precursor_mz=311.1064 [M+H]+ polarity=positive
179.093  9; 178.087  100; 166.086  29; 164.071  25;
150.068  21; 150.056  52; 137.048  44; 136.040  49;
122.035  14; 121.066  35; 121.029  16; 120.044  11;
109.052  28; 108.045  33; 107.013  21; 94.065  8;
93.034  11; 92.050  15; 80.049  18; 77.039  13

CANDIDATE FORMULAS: C14H18N2O4S (+1.3 ppm), C12H20F2N2OS2 (+2.0 ppm), C13H23ClO4S (-4.6 ppm), C13H21Cl2FN2O (-7.7 ppm), C8H18ClF3N4O3 (-9.1 ppm); 56 CHNOPSFCl formulas within 10 ppm
FORMULA: C14H18N2O4S
FRAGMENTS: 178.087 C10H12NO2+; 150.056 C8H8NO2+; 137.048 C7H7NO2+; 136.040 C7H6NO2+; 121.066 C8H9O+
SMILES: NC(=O)CSCCC(=O)Nc1ccc2c(c1)OCCCO2
INSTRUMENT: Bruker timsTOF Pro 2
COLLISION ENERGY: 60 eV
CCS: 173.9
